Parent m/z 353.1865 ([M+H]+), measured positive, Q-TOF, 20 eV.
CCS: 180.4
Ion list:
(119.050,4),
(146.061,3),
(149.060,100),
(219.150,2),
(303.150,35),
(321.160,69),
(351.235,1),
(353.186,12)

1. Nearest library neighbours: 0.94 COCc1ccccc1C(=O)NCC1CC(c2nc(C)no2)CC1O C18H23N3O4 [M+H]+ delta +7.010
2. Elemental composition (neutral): C21H24N2O3
3. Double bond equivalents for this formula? 11
4. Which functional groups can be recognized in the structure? amide; lactam; methoxy; benzene ring
5. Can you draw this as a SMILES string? COCc1ccccc1C(=O)NCC1CC(=O)N(C)C1c1ccccc1
